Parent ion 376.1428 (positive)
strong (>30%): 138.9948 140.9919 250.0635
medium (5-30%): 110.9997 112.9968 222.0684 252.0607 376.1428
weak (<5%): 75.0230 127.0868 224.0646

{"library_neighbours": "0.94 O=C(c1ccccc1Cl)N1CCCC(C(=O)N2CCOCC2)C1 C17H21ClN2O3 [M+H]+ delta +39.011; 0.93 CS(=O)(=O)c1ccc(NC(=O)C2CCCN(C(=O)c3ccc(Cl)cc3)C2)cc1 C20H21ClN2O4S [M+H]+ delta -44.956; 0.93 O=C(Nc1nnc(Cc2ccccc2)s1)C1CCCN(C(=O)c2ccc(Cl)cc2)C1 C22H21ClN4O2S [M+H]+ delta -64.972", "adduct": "[M+H]+", "formula": "C19H22ClN3O3", "fragments": "250.0635 C13H13ClNO2+; 222.0684 C12H13ClNO+; 138.9948 C7H4ClO+; 127.0868 C6H11N2O+; 110.9997 C6H4Cl+", "rdbe": "10", "smiles": "Cc1cc(CN(C)C(=O)C2CCCN(C(=O)c3ccc(Cl)cc3)C2)no1", "instrument": "Bruker timsTOF Pro 2", "collision_energy": "stepped 20/40/60 eV", "ccs": "185.9"}
